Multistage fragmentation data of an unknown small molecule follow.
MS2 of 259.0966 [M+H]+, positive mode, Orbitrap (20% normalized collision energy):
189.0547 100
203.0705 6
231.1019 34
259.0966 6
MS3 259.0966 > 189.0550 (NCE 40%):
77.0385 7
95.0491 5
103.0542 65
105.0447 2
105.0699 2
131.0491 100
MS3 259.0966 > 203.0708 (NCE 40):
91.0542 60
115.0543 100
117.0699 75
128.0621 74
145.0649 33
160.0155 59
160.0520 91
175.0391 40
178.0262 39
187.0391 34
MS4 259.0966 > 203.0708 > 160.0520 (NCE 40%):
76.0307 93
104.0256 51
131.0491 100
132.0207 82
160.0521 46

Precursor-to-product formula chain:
C15H15O4+ -(C3H4O)-> C12H11O3+ -(C2H3O)-> C10H8O2+
Write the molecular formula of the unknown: C15H14O4
Structural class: Phenylpropanoids and polyketides > Coumarins and derivatives
Structure, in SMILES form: COc1ccc2ccc(=O)oc2c1C(C=O)=C(C)C
Exam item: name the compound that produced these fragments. Murralongin
